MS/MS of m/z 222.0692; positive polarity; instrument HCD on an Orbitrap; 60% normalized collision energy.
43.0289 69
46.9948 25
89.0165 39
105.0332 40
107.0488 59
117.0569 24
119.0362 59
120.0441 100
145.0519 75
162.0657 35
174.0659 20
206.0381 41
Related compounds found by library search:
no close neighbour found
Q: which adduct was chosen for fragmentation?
[M+H]+
Formulas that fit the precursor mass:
C9H13ClFNO2 (+0.2 ppm), C8H13FNO3P (+1.0 ppm), C10H11N3OS (-1.6 ppm), C7H9F2N3O3 (+3.3 ppm); 5 CHNOPSFCl formulas within 5 ppm
Provide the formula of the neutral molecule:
C10H11N3OS
Which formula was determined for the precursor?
C10H12N3OS+
Major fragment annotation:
206.0381 C9H8N3OS+, 174.0659 C9H8N3O+, 162.0657 C8H8N3O+, 107.0488 C7H7O+, 105.0332 C7H5O+, 46.9948 CH3S+
Translate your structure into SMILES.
COc1ccccc1-c1nc(SC)n[nH]1
